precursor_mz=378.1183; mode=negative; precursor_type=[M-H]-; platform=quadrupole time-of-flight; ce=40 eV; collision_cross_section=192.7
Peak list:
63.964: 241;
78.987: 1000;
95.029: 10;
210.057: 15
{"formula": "C19H22FNO4S", "rdbe": "9", "smiles": "CS(=O)(=O)Cc1ccc(C(=O)NC(c2ccccc2F)C2CCCC2)o1"}
